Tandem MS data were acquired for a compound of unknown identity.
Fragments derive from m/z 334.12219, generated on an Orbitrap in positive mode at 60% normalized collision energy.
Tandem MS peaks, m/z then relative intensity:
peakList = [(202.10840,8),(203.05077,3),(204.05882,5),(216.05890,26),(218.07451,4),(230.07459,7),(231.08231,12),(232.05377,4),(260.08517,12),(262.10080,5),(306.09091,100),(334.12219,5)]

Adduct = [M+H]+
Neutral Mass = 333.1147
Precursor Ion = C16H20N3O3S+
Formula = C16H19N3O3S
Rdbe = 9
Groups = ester, aniline nitrogen, morpholine, thiophene, pyrimidine
Smiles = O=C(OCC)C1CCc2sc3ncnc(N4CCOCC4)c3c21
